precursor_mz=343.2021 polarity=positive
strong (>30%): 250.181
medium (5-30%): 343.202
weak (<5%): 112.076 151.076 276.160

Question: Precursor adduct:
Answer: [M+H]+
Question: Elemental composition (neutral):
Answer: C20H26N2O3
Question: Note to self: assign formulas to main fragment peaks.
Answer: 250.181 C15H24NO2+, 112.076 C6H10NO+
Question: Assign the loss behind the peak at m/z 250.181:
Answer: C5H3NO
Question: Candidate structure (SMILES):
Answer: COc1ccc(CCC2CCCCN2C(=O)c2ccc[nH]2)cc1OC
Question: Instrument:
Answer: Bruker timsTOF Pro 2
Question: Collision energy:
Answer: 20 eV
Question: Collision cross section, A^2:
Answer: 175.4
